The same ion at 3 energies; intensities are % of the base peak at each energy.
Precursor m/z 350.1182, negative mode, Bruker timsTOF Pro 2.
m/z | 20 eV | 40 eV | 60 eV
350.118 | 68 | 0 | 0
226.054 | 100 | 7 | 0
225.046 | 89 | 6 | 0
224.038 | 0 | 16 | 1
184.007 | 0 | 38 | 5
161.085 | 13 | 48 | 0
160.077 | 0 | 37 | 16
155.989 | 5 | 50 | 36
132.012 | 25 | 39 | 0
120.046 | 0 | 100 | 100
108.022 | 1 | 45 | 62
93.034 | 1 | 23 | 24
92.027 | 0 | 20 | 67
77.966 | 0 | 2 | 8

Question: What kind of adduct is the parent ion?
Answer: [M-H]-
Question: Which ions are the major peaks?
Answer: 226.054 C10H12NO3S-, 224.038 C10H10NO3S-, 184.007 C7H6NO3S-, 132.012 C4H6NO2S-, 93.034 C6H5O-
Question: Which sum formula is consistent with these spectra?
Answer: C16H21N3O4S
Question: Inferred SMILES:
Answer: CC(C)c1nnc(COc2ccc(S(=O)(=O)NCC3CC3)cc2)o1
